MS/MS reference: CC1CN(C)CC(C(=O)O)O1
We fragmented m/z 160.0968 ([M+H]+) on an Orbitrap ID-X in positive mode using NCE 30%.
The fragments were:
abundant: m/z 84.081 [C5H10N+]	86.096 [C5H12N+]	114.091 [C6H12NO+]	160.097 [C7H14NO3+]
less abundant: m/z 42.034 [C2H4N+]	44.049 [C2H6N+]	56.049 [C3H6N+]	58.065 [C3H8N+]	70.065 [C4H8N+]	72.081 [C4H10N+]	85.088 [C5H11N+]	102.055 [C4H8NO2+]
low abundance: m/z 71.073 [C4H9N+]	96.081 [C6H10N+]
